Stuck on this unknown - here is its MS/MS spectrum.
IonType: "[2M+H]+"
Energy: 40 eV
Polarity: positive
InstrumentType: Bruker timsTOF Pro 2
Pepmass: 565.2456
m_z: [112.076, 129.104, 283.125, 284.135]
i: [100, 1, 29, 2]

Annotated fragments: 283.125 C14H17F2N2O2+; 112.076 C6H10NO+
The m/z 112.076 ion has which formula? C6H10NO+
Predicted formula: C14H16F2N2O2
Key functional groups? amide; lactam; benzene ring; aryl fluoride
In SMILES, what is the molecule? CN1CCC(NC(=O)Cc2cccc(F)c2F)CC1=O
